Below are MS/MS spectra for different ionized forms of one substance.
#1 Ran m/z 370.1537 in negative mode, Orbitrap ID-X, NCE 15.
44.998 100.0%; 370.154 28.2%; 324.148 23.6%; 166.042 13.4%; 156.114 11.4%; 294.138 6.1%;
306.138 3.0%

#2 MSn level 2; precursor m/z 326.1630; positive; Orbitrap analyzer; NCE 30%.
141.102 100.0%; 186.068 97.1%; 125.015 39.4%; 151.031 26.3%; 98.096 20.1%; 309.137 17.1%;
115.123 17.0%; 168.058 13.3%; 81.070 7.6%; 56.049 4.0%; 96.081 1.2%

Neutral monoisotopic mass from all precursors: 325.1555 from 370.1537 as [M+HCOO]-, 325.1557 from 326.1630 as [M+H]+.
Formula: C16H24ClN3O2
Fragments: from the [M+HCOO]- precursor, 324.148 C16H23ClN3O2-; 306.138 C16H21ClN3O-; 294.138 C15H21ClN3O-; 166.042 C9H9ClN-; 156.114 C7H14N3O-
Smiles: NC1CCCC1CNC(=O)NCC(CO)c1ccc(Cl)cc1
